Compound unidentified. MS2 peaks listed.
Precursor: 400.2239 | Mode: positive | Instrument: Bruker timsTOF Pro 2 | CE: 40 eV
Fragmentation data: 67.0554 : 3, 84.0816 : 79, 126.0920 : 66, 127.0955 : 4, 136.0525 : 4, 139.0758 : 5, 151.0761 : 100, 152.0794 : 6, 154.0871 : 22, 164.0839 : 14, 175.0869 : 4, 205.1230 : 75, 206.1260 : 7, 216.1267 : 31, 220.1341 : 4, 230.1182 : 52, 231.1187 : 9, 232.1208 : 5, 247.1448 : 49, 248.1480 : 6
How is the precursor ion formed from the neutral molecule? [M+H]+. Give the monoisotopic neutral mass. 399.2158. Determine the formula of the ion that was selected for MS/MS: C22H30N3O4+. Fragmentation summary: 205.1230 C13H17O2+, 151.0761 C9H11O2+, 84.0816 C5H10N+. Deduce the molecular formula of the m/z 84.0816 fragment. C5H10N+. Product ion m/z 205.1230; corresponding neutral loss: C9H13N3O2. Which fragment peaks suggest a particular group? 84.0816 = tetrahydropyridinium (piperidine type). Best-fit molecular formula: C22H29N3O4. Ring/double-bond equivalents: 10. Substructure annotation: amide, methoxy, benzene ring, piperidine. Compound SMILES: COc1ccc(C2(c3noc(C4CCCCN4C(C)=O)n3)CCCC2)cc1OC.
